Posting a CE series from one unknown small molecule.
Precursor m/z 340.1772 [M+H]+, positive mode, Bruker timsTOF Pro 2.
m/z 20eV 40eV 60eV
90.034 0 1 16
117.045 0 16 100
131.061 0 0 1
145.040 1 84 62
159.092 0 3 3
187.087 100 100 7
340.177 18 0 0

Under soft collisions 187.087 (C11H11N2O+) leads; under hard collisions 117.045 (C7H5N2+) leads.
Molecular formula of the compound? C18H21N5O2. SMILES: Cc1nc(C2CCCN2C(=O)c2ccc3c(c2)ncn3C(C)C)no1.
